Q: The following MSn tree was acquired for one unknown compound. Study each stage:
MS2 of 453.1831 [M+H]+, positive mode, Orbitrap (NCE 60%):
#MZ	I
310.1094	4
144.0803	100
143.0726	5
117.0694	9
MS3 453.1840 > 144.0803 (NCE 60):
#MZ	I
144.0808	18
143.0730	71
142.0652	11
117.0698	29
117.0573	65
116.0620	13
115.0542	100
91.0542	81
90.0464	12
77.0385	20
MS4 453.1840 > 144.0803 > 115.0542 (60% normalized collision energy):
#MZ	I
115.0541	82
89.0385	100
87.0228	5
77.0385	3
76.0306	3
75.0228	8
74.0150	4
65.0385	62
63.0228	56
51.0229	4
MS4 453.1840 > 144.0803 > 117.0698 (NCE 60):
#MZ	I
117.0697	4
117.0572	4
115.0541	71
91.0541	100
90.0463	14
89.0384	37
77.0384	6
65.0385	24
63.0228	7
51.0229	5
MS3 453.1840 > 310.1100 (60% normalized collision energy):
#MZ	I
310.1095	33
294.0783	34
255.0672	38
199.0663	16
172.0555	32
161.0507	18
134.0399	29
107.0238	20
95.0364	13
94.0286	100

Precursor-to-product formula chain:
C26H22FN6O+ -(C16H12FN5O)-> C10H10N+ -(CH3N)-> C9H7+
C26H22FN6O+ -(C16H12FN5O)-> C10H10N+ -(CHN)-> C9H9+
C26H22FN6O+ -(C10H9N)-> C16H13FN5O+
Formula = C26H21FN6O
Class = Organoheterocyclic compounds > Azoles > Pyrazoles
Smiles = c1(-c2ccc(F)cc2)c(CC)nn2c1nnc1c(=O)n(CCc3c[nH]c4ccccc34)ccc12
